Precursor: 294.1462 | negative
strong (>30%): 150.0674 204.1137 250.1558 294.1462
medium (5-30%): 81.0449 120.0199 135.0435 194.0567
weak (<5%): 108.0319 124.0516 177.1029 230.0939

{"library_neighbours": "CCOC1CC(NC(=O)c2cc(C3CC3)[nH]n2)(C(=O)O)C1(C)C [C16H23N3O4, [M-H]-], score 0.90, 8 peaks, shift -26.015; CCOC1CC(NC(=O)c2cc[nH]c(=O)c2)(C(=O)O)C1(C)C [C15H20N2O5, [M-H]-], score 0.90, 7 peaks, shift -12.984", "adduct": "[M-H]-", "neutral_mass": "295.1532", "formula": "C14H21N3O4", "neutral_losses": "CO2 (carbon dioxide) to 250.1558", "smiles": "CCOC1CC(NC(=O)c2cc(C)[nH]n2)(C(=O)O)C1(C)C", "instrument": "Bruker timsTOF Pro 2", "collision_energy": "20/40/60 eV combined", "ccs": "186.1"}
